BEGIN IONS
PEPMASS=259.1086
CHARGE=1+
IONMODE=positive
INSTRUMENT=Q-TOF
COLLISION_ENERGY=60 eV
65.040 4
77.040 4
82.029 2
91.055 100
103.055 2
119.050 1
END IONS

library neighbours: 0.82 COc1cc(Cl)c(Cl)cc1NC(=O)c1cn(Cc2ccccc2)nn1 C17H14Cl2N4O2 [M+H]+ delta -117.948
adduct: [M+H]+
candidate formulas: C14H14N2O3 (+3.4 ppm), C10H18F3O2P (+6.5 ppm), C14H14F4 (-7.1 ppm), C9H14F4N2O2 (+8.5 ppm); 25 CHNOPSFCl formulas within 10 ppm
formula: C14H14N2O3
fragments: 91.055 C7H7+, 77.040 C6H5+, 65.040 C5H5+
smiles: N#CCC1(O)CN(C(=O)C2Cc3ccccc3O2)C1
name: 2-[1-(2,3-dihydro-1-benzofuran-2-carbonyl)-3-hydroxyazetidin-3-yl]acetonitrile
